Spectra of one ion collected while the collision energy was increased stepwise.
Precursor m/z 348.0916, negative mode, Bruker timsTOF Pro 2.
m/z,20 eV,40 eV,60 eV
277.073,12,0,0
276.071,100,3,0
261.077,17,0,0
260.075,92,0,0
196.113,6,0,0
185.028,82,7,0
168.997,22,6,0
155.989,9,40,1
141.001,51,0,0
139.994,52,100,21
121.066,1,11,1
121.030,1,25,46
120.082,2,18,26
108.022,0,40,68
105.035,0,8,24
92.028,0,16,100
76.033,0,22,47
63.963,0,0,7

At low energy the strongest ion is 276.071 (C14H14NO3S-), but at high energy 92.028 (C6H4O-) outgrows it.
{"adduct": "[M-H]-", "fragments": "276.071 C14H14NO3S-; 260.075 C14H14NO2S-; 185.028 C8H9O3S-; 168.997 C7H5O3S-; 155.989 C6H4O3S-; 141.001 C6H5O2S-; 139.994 C6H4O2S-; 121.066 C8H9O-", "formula": "C17H19NO5S", "smiles": "CCOc1ccc(S(=O)(=O)N(C)c2ccc(C)cc2)cc1C(=O)O", "name": "2-ethoxy-5-[methyl(4-methylphenyl)sulfamoyl]benzoic acid"}
